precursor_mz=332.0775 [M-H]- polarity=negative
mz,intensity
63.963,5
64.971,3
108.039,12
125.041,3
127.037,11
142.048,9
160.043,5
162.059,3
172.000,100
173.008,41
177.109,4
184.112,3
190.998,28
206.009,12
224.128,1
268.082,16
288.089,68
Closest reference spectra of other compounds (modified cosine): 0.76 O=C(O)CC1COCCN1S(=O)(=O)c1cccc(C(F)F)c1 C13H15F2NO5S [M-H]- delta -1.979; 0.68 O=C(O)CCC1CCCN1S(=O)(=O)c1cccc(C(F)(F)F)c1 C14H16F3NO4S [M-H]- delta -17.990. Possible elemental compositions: C14H17F2NO4S (+0.4 ppm), C17H16FNO3S (+3.9 ppm), C9H20FN3O5S2 (+5.8 ppm), C14H20FNO3S2 (-6.3 ppm); 72 CHNOPSFCl formulas within 10 ppm. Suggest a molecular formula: C14H17F2NO4S. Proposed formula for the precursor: C14H16F2NO4S-. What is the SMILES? O=C(O)CC1CCCCN1S(=O)(=O)c1cccc(C(F)F)c1. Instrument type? Bruker timsTOF Pro 2. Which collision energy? 40 eV. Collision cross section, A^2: 167.2.
